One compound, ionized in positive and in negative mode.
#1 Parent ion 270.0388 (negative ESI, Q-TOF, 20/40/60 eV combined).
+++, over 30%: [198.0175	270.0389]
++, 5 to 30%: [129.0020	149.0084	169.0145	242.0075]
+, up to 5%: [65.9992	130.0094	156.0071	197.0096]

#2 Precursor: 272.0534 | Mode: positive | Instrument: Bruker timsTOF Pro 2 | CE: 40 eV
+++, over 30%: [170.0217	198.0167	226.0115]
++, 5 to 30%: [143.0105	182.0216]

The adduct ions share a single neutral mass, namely 271.0461 from 270.0388 as [M-H]-, 271.0461 from 272.0534 as [M+H]+.
FORMULA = C12H8F3NO3
FRAGMENTS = from the [M-H]- precursor, 242.0075 C10H3F3NO3-, 198.0175 C9H3F3NO-, 197.0096 C9H2F3NO-, 169.0145 C8H2F3N-, 149.0084 C8HF2N-
SMILES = CCOC(=O)c1c[nH]c2c(F)c(F)c(F)cc2c1=O
